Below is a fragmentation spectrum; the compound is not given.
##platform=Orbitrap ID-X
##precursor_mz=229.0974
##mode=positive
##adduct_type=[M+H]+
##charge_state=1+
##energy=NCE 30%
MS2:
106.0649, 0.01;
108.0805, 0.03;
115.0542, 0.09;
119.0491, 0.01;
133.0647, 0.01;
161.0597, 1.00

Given [M+H]+, one obtains M = 229.0974 - 1.0073 = 228.0901 Da.
5 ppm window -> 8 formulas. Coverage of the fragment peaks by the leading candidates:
C13H12N2O2 +1.1 ppm, 100%
C6H12N8S -1.9 ppm, 86%
C10H13FN2O3 -3.9 ppm, 6%
C8H13ClN6 +4.8 ppm, 6%
C13H12N2O2 explains m/z 115.0542 as C9H7+, a fragment for which C6H12N8S has no subformula.
On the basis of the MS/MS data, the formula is C13H12N2O2 (+1.1 ppm; 9 rings and double bonds).
Breaking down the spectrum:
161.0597 C10H9O2+, loss of C3H4N2
115.0542 C9H7+, loss of C4H6N2O2
Compound: ozagrel. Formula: C13H12N2O2. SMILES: O=C(O)C=Cc1ccc(Cn2ccnc2)cc1.
Class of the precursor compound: Cinnamic acids
